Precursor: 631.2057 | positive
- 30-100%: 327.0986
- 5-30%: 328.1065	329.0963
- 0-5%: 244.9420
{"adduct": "[2M+Na]+", "formula": "C15H17ClN4O", "precursor_ion": "C30H34Cl2N8NaO2+", "fragments": "327.0986 C15H17ClN4NaO+", "instrument": "Bruker timsTOF Pro 2", "collision_energy": "40 eV", "ccs": "269.5"}
